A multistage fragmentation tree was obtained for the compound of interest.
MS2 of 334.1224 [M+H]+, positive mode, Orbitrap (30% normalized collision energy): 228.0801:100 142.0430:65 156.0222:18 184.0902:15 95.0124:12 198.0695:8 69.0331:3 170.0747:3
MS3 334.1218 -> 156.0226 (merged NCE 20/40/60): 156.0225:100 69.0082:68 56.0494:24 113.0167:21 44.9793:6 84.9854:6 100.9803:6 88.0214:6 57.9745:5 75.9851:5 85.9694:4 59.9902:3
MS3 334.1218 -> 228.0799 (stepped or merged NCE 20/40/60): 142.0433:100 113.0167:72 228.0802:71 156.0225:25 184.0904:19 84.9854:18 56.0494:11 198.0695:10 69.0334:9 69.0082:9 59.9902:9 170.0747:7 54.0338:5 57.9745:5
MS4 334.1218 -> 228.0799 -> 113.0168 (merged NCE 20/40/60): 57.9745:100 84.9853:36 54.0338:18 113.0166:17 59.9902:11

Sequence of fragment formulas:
C16H20N3O3S+ -(C11H14O2)-> C5H6N3OS+
C16H20N3O3S+ -(C7H6O)-> C9H14N3O2S+ -(C5H9NO2)-> C4H5N2S+
FORMULA: C16H19N3O3S
NAME: N-(5-ethyl-1,3,4-thiadiazol-2-yl)-5-methyl-2-phenyl-1,3-dioxane-5-carboxamide
SMILES: CCc1nnc(NC(=O)C2(C)COC(c3ccccc3)OC2)s1
